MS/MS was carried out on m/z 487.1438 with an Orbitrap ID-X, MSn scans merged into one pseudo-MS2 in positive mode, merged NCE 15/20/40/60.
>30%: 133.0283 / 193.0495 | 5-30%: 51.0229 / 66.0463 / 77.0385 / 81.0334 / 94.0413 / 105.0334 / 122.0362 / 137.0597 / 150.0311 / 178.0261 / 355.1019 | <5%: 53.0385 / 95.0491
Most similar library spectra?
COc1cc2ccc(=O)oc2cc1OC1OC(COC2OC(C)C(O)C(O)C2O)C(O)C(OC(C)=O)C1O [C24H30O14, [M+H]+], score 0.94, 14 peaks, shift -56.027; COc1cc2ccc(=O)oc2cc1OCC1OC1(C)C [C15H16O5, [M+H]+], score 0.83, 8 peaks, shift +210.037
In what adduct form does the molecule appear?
[M+H]+
Candidate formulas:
C21H25F3N4O2S2 (-1.2 ppm), C11H30Cl2FN10O2PS (-1.5 ppm), C21H26O13 (-1.7 ppm), C17H27N8O3PS2 (-4.1 ppm); 216 CHNOPSFCl formulas within 5 ppm
MolecularFormula:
C21H26O13
Formula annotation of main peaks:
193.0495 C10H9O4+; 178.0261 C9H6O4+; 133.0283 C8H5O2+; 122.0362 C7H6O2+; 51.0229 C4H3+
Please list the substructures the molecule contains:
alcohol; methoxy; glycoside; benzene ring
What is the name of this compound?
Fabiatrin
2D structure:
COc1cc2ccc(=O)oc2cc1OC1OC(COC2OCC(O)C(O)C2O)C(O)C(O)C1O
Predominant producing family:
Asteraceae
